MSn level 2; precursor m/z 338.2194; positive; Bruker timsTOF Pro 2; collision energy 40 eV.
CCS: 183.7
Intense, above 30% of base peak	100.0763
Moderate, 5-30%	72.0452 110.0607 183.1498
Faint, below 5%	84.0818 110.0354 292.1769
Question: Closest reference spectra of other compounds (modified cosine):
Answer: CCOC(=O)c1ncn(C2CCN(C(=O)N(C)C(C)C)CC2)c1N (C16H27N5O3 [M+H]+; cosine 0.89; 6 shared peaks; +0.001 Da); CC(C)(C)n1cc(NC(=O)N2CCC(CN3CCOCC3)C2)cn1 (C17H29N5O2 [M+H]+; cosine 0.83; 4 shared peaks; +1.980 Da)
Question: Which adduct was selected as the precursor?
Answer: [M+H]+
Question: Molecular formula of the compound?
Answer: C16H27N5O3
Question: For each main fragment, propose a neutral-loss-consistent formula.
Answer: 183.1498 C10H19N2O+, 110.0607 C6H8NO+, 110.0354 C4H4N3O+, 100.0763 C5H10NO+, 72.0452 C3H6NO+
Question: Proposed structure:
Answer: CCOC(=O)c1ncn(C2CCN(C(=O)N(CC)CC)CC2)c1N
